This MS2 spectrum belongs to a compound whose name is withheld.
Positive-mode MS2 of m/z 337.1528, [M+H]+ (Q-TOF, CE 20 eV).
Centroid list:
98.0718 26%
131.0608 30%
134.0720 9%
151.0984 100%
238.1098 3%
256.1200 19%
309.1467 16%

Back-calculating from [M+H]+, 337.1528 - 1.0073 yields a neutral mass of 336.1455 Da.
Tolerance 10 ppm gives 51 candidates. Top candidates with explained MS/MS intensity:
C13H17FN8O2 -1.0 ppm, 100%
C18H19F3N2O +1.7 ppm, 100%
C16H16N8O +2.4 ppm, 100%
C20H20N2O3 -5.6 ppm, 100%
C11H16F4N8 +6.3 ppm, 100%
Fragment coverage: C16H16N8O equals C20H20N2O3. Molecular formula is C16H16N8O (+2.4 ppm, RDBE 13).
Observed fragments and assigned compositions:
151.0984 C7H11N4+, loss of C9H6N4O
134.0720 C7H8N3+, loss of C9H9N5O
98.0718 C4H8N3+, loss of C12H9N5O
The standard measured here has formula C16H16N8O and structure C(CC#N)n1nc(C)cc1NC(=O)Cc1ccc(-n2cnnn2)cc1.
